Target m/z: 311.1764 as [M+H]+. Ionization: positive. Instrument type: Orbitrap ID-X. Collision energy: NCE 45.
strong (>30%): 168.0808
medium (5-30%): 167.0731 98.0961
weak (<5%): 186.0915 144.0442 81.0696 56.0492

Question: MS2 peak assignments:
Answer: 168.0808 C12H10N+, 167.0731 C12H9N+, 98.0961 C6H12N+
Question: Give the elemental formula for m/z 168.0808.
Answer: C12H10N+
Question: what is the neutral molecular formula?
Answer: C19H22N2O2
Question: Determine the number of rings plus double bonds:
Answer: 10
Question: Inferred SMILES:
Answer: CC1CCC(O)CN1C(=O)c1nc2ccccc2cc1C1CC1
